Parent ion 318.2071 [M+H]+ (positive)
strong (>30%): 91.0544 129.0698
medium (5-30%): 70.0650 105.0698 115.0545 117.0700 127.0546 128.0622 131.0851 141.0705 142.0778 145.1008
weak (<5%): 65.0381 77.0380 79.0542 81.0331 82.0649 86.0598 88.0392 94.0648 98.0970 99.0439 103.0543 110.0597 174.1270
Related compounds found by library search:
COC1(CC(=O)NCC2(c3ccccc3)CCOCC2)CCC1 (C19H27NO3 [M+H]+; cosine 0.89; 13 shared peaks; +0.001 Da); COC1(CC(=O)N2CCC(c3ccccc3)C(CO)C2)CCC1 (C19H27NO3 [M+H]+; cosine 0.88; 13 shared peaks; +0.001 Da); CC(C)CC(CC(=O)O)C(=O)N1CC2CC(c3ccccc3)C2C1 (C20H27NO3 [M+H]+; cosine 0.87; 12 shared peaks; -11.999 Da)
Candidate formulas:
C19H27NO3 (+2.3 ppm), C17H29F2NS (+3.0 ppm), C14H27F4NO2 (+6.4 ppm), C16H31NO3S (-8.3 ppm); 12 CHNOPSFCl formulas within 10 ppm
Elemental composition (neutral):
C19H27NO3
SMILES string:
CCOC1CC(C(=O)N2CCC(c3ccccc3)C(CO)C2)C1
Which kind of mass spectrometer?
Bruker timsTOF Pro 2
Collision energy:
60 eV
CCS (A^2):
177.2
